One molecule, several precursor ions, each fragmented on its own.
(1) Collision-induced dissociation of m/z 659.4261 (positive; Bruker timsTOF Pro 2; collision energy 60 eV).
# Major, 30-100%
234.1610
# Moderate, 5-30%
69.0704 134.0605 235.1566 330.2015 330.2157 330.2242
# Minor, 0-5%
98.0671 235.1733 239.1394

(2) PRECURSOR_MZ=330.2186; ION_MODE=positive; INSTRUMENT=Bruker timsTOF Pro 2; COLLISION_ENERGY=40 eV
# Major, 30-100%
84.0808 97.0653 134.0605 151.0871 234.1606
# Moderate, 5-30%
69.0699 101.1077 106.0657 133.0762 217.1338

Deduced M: 329.2094 from 659.4261 as [2M+H]+; 329.2113 from 330.2186 as [M+H]+.
- Neutral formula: C19H27N3O2
- Annotated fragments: from the [2M+H]+ precursor, 330.2157 C19H28N3O2+; 234.1610 C13H20N3O+; 134.0605 C8H8NO+; 69.0704 C5H9+
- Enter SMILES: CCC1CC1C(=O)N1CCC(NC(=O)Cc2cncc(C)c2)CC1
